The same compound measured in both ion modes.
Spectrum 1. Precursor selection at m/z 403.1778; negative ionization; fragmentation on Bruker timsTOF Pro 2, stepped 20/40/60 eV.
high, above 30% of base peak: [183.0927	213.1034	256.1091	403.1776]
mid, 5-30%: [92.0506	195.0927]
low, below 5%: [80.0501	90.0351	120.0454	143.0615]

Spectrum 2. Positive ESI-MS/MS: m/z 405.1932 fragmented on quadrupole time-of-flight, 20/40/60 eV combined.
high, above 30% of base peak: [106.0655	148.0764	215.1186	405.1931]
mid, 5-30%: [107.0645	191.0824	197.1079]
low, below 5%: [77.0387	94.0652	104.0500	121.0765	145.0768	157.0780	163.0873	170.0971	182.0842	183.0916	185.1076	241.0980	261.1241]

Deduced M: 404.1851 from 403.1778 as [M-H]-; 404.1859 from 405.1932 as [M+H]+.
Question: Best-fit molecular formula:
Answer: C23H24N4O3
Question: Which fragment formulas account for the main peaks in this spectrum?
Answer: from the [M-H]- precursor, 256.1091 C14H14N3O2-; 213.1034 C13H13N2O-; 195.0927 C13H11N2-; 183.0927 C12H11N2-; 92.0506 C6H6N-
Question: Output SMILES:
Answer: CC(=O)Nc1ccc(CNC(=O)C2CCOC2c2cnn(-c3ccccc3)c2)cc1
Question: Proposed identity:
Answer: (2S,3S)-N-[(4-acetamidophenyl)methyl]-2-(1-phenyl-1H-pyrazol-4-yl)oxolane-3-carboxamide
